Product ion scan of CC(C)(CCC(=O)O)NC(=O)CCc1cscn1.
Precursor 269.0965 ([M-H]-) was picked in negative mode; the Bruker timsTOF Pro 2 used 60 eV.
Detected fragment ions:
mz:
69.9880 82.9967 83.9910 85.0116 96.0455 96.9997 110.0064 111.0141 112.0215 112.0751 128.0175
Int.:
8 11 6 48 24 100 9 5 14 7 6
assignment:
- [C4H3S-] [C3H2NS-] - [C5H6NO-] [C4H3NS-] [C5H4NS-] - [C5H6NS-] [C6H10NO-] -
